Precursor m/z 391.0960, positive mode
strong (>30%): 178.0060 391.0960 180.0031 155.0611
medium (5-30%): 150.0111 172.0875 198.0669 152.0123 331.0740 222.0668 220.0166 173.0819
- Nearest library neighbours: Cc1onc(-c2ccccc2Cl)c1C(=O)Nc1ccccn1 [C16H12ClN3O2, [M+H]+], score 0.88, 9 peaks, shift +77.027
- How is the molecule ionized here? [M+H]+
- Neutral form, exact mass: 390.0884
- Formula: C21H15ClN4O2
- Which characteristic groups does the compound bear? amide, benzene ring, pyridine, aryl chloride
- Canonical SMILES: Cc1onc(-c2ccccc2Cl)c1C(=O)Nc1ccc(-c2ccccn2)cn1
- MS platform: Bruker timsTOF Pro 2
- Collision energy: stepped 20/40/60 eV
- Collision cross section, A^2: 191.2
